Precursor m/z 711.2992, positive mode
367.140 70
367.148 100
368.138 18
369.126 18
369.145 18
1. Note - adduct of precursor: [2M+Na]+
2. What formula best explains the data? C19H24N2O2S
3. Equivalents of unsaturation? 9
4. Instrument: Bruker timsTOF Pro 2
5. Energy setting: stepped 20/40/60 eV
6. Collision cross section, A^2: 279.1
